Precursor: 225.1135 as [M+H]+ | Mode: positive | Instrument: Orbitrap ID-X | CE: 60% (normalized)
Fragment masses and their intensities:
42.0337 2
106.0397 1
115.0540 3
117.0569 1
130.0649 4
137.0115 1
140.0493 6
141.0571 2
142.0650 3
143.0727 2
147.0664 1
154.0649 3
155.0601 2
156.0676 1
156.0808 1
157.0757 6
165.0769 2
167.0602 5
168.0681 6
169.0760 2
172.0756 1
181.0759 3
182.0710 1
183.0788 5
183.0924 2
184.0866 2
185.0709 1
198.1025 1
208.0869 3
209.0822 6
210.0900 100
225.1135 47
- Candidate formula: C13H12N4
- Name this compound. PhIP
- Candidate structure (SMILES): Cn1c(N)nc2ncc(-c3ccccc3)cc21
